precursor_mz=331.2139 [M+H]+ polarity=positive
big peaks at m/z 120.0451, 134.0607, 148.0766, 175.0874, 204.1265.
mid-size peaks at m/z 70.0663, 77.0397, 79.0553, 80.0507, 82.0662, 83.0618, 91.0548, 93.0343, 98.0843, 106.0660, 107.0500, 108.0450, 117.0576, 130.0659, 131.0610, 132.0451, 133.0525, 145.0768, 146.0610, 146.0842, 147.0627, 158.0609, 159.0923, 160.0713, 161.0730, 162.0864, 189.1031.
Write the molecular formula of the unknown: C18H26N4O2. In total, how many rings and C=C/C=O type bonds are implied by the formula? 8. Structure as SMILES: CCOc1ccccc1N1CCN(Cc2noc(C(C)C)n2)CC1. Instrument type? Bruker timsTOF Pro 2. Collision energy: 60 eV. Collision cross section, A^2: 184.1.
